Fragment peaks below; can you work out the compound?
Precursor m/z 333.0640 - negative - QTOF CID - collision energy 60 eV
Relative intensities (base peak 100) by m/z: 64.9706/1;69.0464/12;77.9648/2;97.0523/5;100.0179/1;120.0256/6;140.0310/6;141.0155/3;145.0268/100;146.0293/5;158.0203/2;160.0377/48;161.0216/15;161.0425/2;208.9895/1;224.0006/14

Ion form [M-H]-; neutral M computed as 333.0640 + 1.0073 = 334.0713.
Mass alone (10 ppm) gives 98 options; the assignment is C12H13F3N4O2S, error +0.4 ppm, RDBE 7.
Major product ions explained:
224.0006 C7H5F3NO2S-, loss of C5H7N3
145.0268 C7H4F3-, loss of C5H8N4O2S
97.0523 C3H5N4-, loss of C9H7F3O2S
Here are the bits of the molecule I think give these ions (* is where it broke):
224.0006 *NS(=O)(=O)c1ccc(C(F)(F)F)cc1
145.0268 *c1ccc(C(F)(F)F)cc1
97.0523 *NCc1nncn1*
Match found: C12H13F3N4O2S / CCn1cnnc1CNS(=O)(=O)c1ccc(C(F)(F)F)cc1
